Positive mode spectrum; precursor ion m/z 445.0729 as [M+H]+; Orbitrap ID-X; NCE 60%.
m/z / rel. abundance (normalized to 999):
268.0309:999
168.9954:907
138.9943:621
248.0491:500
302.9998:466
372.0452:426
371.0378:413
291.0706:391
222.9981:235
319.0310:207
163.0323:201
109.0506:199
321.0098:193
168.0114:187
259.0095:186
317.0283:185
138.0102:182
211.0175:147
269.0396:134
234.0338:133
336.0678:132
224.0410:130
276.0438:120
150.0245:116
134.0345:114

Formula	C20H17ClN4O4S
Name	PROTAC BET-binding moiety 2
Smiles	c1(C(=O)O)sc2c(c1C)C(c1ccc(Cl)cc1)=NC(CC(=O)OC)c1nnc(C)n1-2
